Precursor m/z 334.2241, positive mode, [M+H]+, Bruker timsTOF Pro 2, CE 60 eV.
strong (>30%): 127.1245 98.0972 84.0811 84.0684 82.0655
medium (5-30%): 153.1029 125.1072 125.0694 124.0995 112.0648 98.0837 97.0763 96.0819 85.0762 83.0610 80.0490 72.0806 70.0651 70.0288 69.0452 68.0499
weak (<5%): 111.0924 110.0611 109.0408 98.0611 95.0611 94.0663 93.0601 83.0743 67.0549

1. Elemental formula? C17H27N5O2
2. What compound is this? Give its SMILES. CC(C)C(NC(=O)N1CCN(C2CC2)CC1)c1nc(C2CC2)no1
